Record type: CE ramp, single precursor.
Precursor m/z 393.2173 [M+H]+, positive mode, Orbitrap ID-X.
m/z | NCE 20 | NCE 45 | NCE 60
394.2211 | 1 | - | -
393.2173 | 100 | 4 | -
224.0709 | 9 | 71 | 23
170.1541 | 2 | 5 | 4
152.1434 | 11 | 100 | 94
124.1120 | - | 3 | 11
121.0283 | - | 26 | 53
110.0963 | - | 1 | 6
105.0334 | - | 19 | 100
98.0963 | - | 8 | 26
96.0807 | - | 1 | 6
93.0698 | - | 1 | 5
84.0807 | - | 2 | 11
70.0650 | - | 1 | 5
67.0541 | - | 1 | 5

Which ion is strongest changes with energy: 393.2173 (C24H29N2O3+) at the low end, 105.0334 (C7H5O+) at the high end.
Q: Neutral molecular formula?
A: C24H28N2O3
Q: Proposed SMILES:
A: O=C(Nc1ccc(C(=O)OCC2CCCN3CCCCC23)cc1)c1ccccc1
